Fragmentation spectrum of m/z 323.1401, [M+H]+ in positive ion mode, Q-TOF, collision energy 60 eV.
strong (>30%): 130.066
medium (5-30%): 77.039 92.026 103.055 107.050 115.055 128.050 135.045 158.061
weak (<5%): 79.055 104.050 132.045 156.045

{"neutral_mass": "322.1317", "precursor_ion": "C19H19N2O3+", "fragments": "158.061 C10H8NO+; 130.066 C9H8N+; 107.050 C7H7O+; 92.026 C6H4O+; 77.039 C6H5+", "diagnostic_ions": "135.045 = methylenedioxybenzyl or methoxybenzoyl, 77.039 = phenyl", "formula": "C19H18N2O3", "rdbe": "12", "groups": "amide; methoxy; benzene ring; pyridine", "smiles": "COc1cccc(C(=O)N(C)Cc2cc3ccccc3[nH]c2=O)c1", "name": "3-methoxy-N-methyl-N-[(2-oxo-1,2-dihydroquinolin-3-yl)methyl]benzamide"}
